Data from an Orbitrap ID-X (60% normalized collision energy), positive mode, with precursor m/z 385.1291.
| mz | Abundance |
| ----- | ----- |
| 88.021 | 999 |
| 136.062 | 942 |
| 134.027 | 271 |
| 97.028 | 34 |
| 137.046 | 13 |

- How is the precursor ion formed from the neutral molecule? [M+H]+
- Anyone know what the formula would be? C14H20N6O5S
- Can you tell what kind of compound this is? 5-deoxy-5-thionucleosides
- Predicted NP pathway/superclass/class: Carbohydrates / Nucleosides / Purine nucleos(t)ides
- Putative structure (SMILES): Nc1ncnc2c1ncn2C1OC(CSCCC(N)C(=O)O)C(O)C1O
- Identify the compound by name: S-adenosylhomocysteine
- Isolated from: Homo sapiens, Arabidopsis thaliana
